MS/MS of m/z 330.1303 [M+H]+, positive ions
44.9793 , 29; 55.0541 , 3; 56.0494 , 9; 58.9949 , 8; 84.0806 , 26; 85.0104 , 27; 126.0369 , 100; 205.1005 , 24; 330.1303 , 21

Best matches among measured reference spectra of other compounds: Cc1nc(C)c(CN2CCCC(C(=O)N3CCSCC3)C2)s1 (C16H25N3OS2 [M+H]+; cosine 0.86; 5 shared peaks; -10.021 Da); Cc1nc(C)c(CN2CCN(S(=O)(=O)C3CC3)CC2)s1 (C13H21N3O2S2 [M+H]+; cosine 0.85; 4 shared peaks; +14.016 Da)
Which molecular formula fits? C14H23N3O2S2
Determine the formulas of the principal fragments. 205.1005 C8H17N2O2S+, 126.0369 C6H8NS+, 84.0806 C5H10N+, 56.0494 C3H6N+, 44.9793 CHS+
What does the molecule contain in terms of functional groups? tertiary amine; sulfonamide; piperidine; thiazole
Tentative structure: Cc1nc(C)c(CN2CCCC(NS(=O)(=O)C3CC3)C2)s1
Which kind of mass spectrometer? Orbitrap ID-X, MSn scans merged into one pseudo-MS2
Which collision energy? merged NCE 15/20/40/60
